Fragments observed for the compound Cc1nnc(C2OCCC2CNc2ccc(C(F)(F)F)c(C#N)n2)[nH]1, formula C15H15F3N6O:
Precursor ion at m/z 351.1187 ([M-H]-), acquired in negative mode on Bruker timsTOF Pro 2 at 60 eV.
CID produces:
94.010,9.9
110.036,7.4
114.016,11.0
119.005,24.3
121.064,8.7
122.072,100.0
126.010,26.8
134.072,10.9
139.011,8.6
146.015,11.2
166.022,18.6
186.029,67.2
Ion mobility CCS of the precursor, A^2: 180.5
